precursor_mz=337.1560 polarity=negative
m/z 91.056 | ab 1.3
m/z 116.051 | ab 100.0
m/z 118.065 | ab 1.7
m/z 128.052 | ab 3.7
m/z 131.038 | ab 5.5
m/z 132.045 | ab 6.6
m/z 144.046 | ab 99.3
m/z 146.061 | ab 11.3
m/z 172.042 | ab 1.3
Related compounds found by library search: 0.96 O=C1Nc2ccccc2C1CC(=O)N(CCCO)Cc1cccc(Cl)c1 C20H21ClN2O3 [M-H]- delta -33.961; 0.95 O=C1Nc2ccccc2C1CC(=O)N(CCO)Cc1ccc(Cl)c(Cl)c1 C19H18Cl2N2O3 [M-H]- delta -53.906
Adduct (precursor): [M-H]-
Exact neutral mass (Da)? 338.1630
Candidate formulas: C20H22N2O3 (+0.7 ppm), C18H24F2N2S (+1.3 ppm), C15H31ClN2S2 (+4.6 ppm), C19H27ClO3 (-4.7 ppm), C11H27N6O2PS (-6.2 ppm); 44 CHNOPSFCl formulas within 10 ppm
What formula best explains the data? C20H22N2O3
Molecule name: N-(2-hydroxyethyl)-N-[(4-methylphenyl)methyl]-2-(2-oxo-2,3-dihydro-1H-indol-3-yl)acetamide
Predicted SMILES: Cc1ccc(CN(CCO)C(=O)CC2C(=O)Nc3ccccc32)cc1
Which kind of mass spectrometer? Bruker timsTOF Pro 2
Energy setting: 60 eV
Collision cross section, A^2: 181.3
